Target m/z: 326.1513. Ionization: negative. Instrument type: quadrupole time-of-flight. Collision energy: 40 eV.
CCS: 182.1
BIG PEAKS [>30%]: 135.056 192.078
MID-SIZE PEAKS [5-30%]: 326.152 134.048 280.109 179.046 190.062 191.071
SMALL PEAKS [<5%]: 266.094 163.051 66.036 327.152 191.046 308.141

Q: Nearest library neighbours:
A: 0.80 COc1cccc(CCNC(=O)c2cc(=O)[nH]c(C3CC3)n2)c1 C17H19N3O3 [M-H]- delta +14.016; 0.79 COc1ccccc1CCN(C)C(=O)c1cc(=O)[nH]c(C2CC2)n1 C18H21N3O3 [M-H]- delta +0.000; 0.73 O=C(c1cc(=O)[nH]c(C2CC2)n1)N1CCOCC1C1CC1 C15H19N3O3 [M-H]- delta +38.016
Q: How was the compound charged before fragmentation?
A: [M-H]-
Q: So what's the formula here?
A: C18H21N3O3
Q: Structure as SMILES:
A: c1(C(CCO)N(C)C(=O)c2cc(=O)[nH]c(C3CC3)n2)ccccc1
Q: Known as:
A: 2-cyclopropyl-N-(3-hydroxy-1-phenylpropyl)-N-methyl-6-oxo-1,6-dihydropyrimidine-4-carboxamide
